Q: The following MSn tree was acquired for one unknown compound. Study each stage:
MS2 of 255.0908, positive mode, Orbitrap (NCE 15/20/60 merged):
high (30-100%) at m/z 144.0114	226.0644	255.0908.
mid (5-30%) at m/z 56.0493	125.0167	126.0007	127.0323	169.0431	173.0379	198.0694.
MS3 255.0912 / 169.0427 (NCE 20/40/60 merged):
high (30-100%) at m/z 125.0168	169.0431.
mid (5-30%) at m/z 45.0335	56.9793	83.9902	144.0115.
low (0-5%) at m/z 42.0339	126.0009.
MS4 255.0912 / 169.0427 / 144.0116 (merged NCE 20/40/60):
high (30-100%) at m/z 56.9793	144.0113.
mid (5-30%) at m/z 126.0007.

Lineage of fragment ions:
C10H15N4O2S+, minus C3H6N2O gives C7H9N2OS+
- What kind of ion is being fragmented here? [M+H]+
- Identify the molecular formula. C10H14N4O2S
- Report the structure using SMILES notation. NCCc1nc(C(=O)N2CCNC(=O)C2)cs1
